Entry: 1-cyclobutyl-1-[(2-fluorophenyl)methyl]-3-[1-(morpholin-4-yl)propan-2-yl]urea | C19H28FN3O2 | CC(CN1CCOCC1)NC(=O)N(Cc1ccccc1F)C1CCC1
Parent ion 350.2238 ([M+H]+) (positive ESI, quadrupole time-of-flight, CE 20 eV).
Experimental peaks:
# mass/charge	Rel. Int.	ion
109.0453	20	C7H6F+
171.1132	864	C8H15N2O2+
180.1187	268	C11H15FN+
263.1559	450	C15H20FN2O+
350.2242	1000	C19H29FN3O2+
CCS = 181.2
